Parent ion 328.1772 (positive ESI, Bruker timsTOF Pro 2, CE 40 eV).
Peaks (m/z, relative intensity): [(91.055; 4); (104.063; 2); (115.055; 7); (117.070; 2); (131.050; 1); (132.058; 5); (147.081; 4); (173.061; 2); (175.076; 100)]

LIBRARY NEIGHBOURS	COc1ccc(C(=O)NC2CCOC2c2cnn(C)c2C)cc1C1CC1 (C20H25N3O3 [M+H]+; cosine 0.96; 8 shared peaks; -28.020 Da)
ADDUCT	[M+H]+
FORMULA	C17H21N5O2
PRECURSOR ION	C17H22N5O2+
SMILES	C(=O)(c1ccc(OC)c(C2CC2)c1)N1CCCC(c2nnn[nH]2)C1
